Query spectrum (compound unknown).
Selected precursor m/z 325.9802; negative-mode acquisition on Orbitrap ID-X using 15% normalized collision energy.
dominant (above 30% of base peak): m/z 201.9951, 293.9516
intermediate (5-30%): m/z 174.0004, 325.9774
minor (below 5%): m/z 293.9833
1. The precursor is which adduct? [M-H]-
2. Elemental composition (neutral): C12H9NO6S2
3. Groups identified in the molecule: ester; methoxy; sulfonamide; furan; thiophene
4. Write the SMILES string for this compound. COC(=O)C1=C(O)c2sc(-c3ccco3)cc2S(=O)(=O)N1
